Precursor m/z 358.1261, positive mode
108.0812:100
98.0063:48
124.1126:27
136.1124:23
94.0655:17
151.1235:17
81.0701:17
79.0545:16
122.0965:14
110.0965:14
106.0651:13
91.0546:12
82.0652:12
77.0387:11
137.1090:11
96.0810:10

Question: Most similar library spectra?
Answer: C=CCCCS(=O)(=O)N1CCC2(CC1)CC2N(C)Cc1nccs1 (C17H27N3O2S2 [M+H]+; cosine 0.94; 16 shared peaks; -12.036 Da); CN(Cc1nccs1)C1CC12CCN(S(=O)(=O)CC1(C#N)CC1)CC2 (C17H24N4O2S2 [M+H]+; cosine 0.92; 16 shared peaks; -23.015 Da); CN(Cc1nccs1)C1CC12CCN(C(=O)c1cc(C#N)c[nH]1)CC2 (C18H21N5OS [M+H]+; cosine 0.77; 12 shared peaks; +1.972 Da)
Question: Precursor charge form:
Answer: [M+H]+
Question: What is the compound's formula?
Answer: C15H23N3O3S2
Question: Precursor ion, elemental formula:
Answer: C15H24N3O3S2+
Question: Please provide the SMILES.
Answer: CN(Cc1nccs1)C1CC12CCN(S(=O)(=O)C1COC1)CC2
Question: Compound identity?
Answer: N-methyl-6-(oxetane-3-sulfonyl)-N-[(1,3-thiazol-2-yl)methyl]-6-azaspiro[2.5]octan-1-amine
Question: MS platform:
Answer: Bruker timsTOF Pro 2
Question: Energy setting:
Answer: 60 eV
Question: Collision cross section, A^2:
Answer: 175.7
